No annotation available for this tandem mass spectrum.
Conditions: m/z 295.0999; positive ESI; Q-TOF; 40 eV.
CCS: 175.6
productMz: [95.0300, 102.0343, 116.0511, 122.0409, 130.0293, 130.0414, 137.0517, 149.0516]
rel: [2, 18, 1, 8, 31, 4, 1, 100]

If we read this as [M+H]+, the neutral should be 295.0999 - 1.0073 = 294.0926 Da.
Accurate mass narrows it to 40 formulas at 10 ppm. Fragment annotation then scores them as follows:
C13H12F2N4O2 -0.7 ppm, 100%
C16H11FN4O +3.2 ppm, 100%
C9H8F2N10 +8.4 ppm, 100%
Although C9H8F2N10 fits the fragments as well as C16H11FN4O does, the formula is C16H11FN4O (+3.2 ppm, RDBE 13).
Proposed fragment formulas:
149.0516 C8H6FN2+, loss of C8H6N2O
130.0293 C8H4NO+, loss of C8H8FN3
102.0343 C7H4N+, loss of C9H8FN3O
The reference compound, N#Cc1cccc(C(=O)NCc2nc3cc(F)ccc3[nH]2)c1, has the formula C16H11FN4O.
